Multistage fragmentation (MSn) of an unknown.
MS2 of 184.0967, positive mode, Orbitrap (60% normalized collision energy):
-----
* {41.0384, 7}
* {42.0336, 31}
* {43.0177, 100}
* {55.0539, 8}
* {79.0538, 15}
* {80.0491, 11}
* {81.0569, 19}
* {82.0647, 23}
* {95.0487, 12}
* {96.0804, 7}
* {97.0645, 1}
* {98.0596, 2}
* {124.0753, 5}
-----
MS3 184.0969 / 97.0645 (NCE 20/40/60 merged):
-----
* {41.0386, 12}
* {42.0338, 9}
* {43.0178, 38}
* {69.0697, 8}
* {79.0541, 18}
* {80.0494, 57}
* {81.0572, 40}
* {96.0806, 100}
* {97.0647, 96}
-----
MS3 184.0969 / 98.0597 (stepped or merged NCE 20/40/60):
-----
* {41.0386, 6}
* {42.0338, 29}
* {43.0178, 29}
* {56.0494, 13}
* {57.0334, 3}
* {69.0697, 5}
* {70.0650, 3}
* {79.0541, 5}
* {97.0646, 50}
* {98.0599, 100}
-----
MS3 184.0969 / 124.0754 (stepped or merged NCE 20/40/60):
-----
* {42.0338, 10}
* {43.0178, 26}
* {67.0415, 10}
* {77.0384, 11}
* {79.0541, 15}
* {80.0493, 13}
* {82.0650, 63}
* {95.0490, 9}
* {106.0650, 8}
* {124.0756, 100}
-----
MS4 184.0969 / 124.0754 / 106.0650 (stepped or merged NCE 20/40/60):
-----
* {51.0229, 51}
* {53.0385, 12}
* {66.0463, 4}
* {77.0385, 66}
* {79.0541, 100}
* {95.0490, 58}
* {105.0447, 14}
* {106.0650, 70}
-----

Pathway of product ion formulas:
C9H14NO3+, minus C4H6O2 gives C5H8NO+
C9H14NO3+, minus C2H4O2 gives C7H10NO+, minus H2O gives C7H8N+
ADDUCT	[M+H]+
FORMULA	C9H13NO3
SMILES	Cc1noc(C)c1C(C)CC(=O)O
